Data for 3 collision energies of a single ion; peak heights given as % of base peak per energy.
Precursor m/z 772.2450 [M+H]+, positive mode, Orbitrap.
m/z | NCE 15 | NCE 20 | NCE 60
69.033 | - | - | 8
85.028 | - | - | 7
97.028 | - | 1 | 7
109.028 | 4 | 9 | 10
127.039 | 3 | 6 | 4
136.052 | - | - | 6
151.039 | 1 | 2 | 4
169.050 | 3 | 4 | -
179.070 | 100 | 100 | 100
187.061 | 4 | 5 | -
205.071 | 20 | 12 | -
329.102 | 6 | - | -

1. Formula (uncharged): C37H41NO17
2. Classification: Hydrolyzable tannins
3. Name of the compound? Amidepsine H
4. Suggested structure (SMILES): COc1cc(C)c(C(=O)Oc2cc(C)c(C(=O)Oc3cc(C)c(C(=O)NC(C)C(=O)O)c(O)c3)c(OC3OC(CO)C(O)C(O)C3OC(C)=O)c2)c(OC)c1
